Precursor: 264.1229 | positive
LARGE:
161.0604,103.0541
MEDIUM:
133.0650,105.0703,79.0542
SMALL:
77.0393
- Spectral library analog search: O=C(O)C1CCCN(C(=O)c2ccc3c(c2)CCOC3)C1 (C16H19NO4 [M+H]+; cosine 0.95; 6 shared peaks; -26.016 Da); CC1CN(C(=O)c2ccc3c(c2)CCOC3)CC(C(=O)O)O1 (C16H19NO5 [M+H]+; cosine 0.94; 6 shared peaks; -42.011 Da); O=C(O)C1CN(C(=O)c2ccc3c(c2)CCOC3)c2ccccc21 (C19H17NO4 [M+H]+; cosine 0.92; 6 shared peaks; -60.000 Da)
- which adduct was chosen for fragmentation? [M+H]+
- Formula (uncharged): C14H17NO4
- Which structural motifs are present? carboxylic acid; amide; benzene ring
- Elucidated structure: CC(CNC(=O)c1ccc2c(c1)CCOC2)C(=O)O
- Instrument: Bruker timsTOF Pro 2
- Collision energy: 40 eV
- CCS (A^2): 162.8
